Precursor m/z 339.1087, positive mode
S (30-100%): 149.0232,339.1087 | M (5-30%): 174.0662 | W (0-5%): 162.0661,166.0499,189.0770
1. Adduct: [M+H]+
2. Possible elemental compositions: C17H14N4O4 (-0.2 ppm), C16H22Cl2F2O (-0.5 ppm), C12H22F4O2S2 (+5.0 ppm); 44 CHNOPSFCl formulas within 5 ppm
3. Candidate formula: C17H14N4O4
4. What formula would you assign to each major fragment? 174.0662 C9H8N3O+; 149.0232 C8H5O3+
5. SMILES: O=C(c1ccc2c(c1)OCO2)N1CCc2nc3cc[nH]n3c(=O)c2C1
6. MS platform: Orbitrap ID-X
7. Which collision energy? NCE 20%
